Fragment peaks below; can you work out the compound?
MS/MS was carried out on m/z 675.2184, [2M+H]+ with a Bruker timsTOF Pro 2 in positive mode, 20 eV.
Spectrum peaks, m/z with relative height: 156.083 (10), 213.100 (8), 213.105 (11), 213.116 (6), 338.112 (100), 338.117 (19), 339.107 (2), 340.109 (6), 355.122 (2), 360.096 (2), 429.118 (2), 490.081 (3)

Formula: C13H15F4N3O3
Smiles: O=C(CNC(=O)NCCOc1ccc(F)cc1)NCC(F)(F)F
